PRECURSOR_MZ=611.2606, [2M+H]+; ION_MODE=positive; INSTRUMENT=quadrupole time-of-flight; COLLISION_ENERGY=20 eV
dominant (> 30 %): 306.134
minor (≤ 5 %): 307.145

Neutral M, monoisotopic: 305.1263. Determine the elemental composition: C16H19NO5.
